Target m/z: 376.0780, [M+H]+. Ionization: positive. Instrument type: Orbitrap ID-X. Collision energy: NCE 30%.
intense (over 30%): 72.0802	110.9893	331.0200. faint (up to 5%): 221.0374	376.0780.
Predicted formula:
C17H17N3O3S2
What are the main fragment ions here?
331.0200 C15H11N2O3S2+, 110.9893 C5H3OS+, 72.0802 C4H10N+
Give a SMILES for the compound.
CN(C)CCN(C(=O)c1cccs1)c1nc2cc3c(cc2s1)OCO3
